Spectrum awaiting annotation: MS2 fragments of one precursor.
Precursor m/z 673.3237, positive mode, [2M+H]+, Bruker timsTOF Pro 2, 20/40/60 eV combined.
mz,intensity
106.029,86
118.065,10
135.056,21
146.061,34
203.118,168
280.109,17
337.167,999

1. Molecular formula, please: C19H20N4O2
2. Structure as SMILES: O=C(NCC1CC(=O)N(C2CC2)C1c1cccnc1)c1cccnc1
